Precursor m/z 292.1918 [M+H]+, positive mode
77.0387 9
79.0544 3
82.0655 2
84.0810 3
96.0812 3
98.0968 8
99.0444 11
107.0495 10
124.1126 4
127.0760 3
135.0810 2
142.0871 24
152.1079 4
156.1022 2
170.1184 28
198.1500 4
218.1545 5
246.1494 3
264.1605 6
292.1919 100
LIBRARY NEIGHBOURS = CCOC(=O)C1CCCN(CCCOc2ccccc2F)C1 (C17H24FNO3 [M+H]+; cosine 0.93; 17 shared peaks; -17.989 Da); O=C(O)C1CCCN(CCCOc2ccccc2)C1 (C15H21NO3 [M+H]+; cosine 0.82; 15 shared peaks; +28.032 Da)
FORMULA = C17H25NO3
FRAGMENTS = 264.1605 C15H22NO3+, 218.1545 C14H20NO+, 170.1184 C9H16NO2+, 142.0871 C7H12NO2+, 107.0495 C7H7O+, 99.0444 C5H7O2+, 98.0968 C6H12N+, 77.0387 C6H5+
DIAGNOSTIC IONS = 77.0387 = phenyl
SMILES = CCOC(=O)C1CCCN(CCCOc2ccccc2)C1
INSTRUMENT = Bruker timsTOF Pro 2
COLLISION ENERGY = stepped 20/40/60 eV
CCS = 172.2
